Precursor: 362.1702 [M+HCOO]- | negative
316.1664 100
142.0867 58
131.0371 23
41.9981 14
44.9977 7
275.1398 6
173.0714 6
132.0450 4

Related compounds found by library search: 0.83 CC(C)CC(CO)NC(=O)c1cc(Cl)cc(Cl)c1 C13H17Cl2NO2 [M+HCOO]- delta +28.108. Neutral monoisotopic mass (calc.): 317.1739. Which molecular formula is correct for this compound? C17H23N3O3. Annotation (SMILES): N(C(=O)Nc1c(C)noc1-c1ccccc1)C(C)(C)C(C)(C)O. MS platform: Orbitrap ID-X. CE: merged NCE 15/20/60.
